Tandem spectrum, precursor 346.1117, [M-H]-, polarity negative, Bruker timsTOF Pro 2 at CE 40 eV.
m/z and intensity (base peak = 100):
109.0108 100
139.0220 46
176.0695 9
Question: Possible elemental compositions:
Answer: C18H21NO4S (-0.4 ppm), C20H23Cl2N (-5.1 ppm), C13H19ClFN5O3 (+8.4 ppm); 72 CHNOPSFCl formulas within 10 ppm
Question: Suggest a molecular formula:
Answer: C18H21NO4S
Question: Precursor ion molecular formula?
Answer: C18H20NO4S-
Question: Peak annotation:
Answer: 139.0220 C7H7OS-; 109.0108 C6H5S-
Question: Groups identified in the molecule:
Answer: amide; alcohol; methoxy; benzene ring; thiophene
Question: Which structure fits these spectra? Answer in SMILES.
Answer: c12cc(C(=O)NC(CCO)c3ccc(OC)cc3)sc1CCOC2
Question: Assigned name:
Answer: N-[3-hydroxy-1-(4-methoxyphenyl)propyl]-4H,6H,7H-thieno[3,2-c]pyran-2-carboxamide
